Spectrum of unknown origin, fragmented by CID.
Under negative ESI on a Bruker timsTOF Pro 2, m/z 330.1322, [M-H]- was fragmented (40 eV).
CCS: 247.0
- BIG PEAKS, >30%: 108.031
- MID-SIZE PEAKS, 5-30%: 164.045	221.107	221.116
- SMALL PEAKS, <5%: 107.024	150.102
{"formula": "C14H17N7O3", "smiles": "Cc1ocnc1C(=O)NC(CC(C)C)c1nc(-c2nnc[nH]2)no1"}
